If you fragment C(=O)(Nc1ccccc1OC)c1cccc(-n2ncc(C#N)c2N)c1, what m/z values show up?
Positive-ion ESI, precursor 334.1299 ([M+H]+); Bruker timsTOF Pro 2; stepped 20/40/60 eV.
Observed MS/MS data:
90.035 [58] [C6H4N+], 102.035 [41] [C7H4N+], 118.053 [56], 129.045 [179], 156.056 [367] [C9H6N3+], 182.059 [30] [C12H8NO+], 183.067 [375] [C10H7N4+], 211.062 [999] [C11H7N4O+], 334.130 [44] [C18H16N5O2+]
CCS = 189.8
